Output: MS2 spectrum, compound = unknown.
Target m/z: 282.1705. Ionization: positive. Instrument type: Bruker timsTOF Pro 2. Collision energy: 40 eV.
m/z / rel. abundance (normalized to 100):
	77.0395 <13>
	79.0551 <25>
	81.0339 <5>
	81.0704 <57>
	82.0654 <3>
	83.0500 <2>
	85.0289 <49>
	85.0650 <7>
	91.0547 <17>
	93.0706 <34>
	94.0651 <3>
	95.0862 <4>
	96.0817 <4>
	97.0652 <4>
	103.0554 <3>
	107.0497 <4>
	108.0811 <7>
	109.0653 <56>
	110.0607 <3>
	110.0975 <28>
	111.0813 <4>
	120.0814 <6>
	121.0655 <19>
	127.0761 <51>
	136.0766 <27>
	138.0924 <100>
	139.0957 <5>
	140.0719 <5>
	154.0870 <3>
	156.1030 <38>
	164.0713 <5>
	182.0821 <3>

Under [M+H]+, neutral M equals 282.1705 - 1.0073 = 281.1632 Da.
Even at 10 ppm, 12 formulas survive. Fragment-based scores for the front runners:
C15H23NO4 +1.8 ppm, 99%
C13H20FN5O -7.0 ppm, 73%
C8H20FN7O3 +7.3 ppm, 44%
Alternative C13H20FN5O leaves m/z 127.0761 unexplained; C15H23NO4 annotates it as C7H11O2+.
Top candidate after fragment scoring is C15H23NO4 at +1.8 ppm with RDBE 5.
Peak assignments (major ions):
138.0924 C8H12NO+, loss of C7H12O3
127.0761 C7H11O2+, loss of C8H13NO2
109.0653 C7H9O+, loss of C8H15NO3
85.0289 C4H5O2+, loss of C11H19NO2
81.0704 C6H9+, loss of C9H15NO4
Assign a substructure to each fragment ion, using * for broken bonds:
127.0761 *C(=O)CCC1CCCO1
85.0289 *C1(*)CC1C(=O)O
Note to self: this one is O=C(O)C1CC12CCN(C(=O)CCC1CCCO1)CC2, C15H23NO4.
The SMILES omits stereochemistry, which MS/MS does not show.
